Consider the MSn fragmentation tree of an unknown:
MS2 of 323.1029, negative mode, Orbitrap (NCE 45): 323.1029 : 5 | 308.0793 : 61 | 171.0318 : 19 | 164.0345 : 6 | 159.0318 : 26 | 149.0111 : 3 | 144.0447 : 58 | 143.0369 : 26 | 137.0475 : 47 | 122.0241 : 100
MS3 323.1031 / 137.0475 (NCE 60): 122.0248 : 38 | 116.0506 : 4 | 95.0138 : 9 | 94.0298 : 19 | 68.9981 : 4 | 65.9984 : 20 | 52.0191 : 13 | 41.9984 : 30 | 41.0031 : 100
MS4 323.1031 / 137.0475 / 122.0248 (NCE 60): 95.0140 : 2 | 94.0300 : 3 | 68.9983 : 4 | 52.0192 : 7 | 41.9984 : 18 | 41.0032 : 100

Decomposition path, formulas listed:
C18H15N2O4-, minus C11H8NO2 gives C7H7NO2-, minus CH3 gives C6H4NO2-
1. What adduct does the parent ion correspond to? [M-H]-
2. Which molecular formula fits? C18H16N2O4
3. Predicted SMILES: COc1ccc(NC(=O)c2c[nH]c3ccccc3c2=O)c(OC)c1
